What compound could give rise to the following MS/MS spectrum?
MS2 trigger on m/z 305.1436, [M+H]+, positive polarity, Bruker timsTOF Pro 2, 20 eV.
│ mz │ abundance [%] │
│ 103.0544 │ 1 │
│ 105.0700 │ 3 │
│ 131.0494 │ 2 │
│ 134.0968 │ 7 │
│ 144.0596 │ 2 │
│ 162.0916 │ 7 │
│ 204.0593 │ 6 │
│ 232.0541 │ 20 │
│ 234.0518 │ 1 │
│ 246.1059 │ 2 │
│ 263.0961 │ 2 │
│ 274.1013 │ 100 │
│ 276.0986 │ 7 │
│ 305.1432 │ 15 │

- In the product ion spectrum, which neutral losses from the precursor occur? CH5N (methylamine) to 274.1013
- What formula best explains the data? C15H20N4OS
- Enter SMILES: CNC(=O)C(Cc1ccccc1)Sc1nncn1C(C)C
